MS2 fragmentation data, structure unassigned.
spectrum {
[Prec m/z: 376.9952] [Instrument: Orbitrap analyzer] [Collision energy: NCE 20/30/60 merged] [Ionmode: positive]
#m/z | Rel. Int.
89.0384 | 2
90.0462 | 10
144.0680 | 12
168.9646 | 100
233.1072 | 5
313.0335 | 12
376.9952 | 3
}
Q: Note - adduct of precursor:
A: [M+H]+
Q: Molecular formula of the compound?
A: C16H13BrN2O2S
Q: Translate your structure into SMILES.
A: O=S(=O)(Cc1ccc(Br)cc1)Nc1cccc2cccnc12
Q: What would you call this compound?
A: (4-bromophenyl)-N-(8-quinolinyl)methanesulfonamide
